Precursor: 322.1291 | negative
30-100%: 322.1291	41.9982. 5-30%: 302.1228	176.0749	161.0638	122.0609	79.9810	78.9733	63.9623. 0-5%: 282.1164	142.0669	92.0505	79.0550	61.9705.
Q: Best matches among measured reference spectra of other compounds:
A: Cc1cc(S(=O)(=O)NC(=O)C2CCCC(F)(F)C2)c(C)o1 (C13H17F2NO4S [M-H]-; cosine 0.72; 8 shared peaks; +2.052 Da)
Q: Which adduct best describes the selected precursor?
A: [M-H]-
Q: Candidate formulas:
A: C14H23F2NO3S (-0.9 ppm), C12H17F4N5O (-1.7 ppm), C11H21F4NO5 (+2.4 ppm), C17H22FNO2S (+2.6 ppm); 15 CHNOPSFCl formulas within 5 ppm
Q: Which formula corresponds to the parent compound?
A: C14H23F2NO3S
Q: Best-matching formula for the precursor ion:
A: C14H22F2NO3S-
Q: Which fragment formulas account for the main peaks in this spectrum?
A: 302.1228 C14H21FNO3S-, 176.0749 C7H14NO2S-, 78.9733 HNO2S-, 63.9623 O2S-, 41.9982 CNO-
Q: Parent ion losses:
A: FH (hydrogen fluoride) to 302.1228
Q: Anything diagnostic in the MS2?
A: 41.9982 = cyanate
Q: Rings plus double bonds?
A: 3
Q: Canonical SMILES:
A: O=C(NS(=O)(=O)CC1CCCCC1)C1CCCC1C(F)F
Q: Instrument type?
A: Orbitrap ID-X, MSn scans merged into one pseudo-MS2
Q: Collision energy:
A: stepped or merged NCE 20/40/45/60
